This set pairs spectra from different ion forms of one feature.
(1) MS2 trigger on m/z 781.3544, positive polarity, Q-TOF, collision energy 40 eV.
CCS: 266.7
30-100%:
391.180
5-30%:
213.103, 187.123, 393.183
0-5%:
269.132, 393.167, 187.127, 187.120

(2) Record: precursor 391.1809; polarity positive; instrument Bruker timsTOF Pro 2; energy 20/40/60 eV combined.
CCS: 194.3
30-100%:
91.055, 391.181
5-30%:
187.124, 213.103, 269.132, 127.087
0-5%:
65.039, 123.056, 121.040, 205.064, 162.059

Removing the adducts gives 390.1736 from 781.3544 as [2M+H]+, 390.1736 from 391.1809 as [M+H]+.
{"formula": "C19H26N4O3S", "fragments": "from the [2M+H]+ precursor, 391.180 C19H27N4O3S+; 213.103 C13H13N2O+; 187.123 C12H15N2+", "smiles": "CCc1c(C(=O)NCC2CCCN2S(C)(=O)=O)cnn1Cc1ccccc1"}
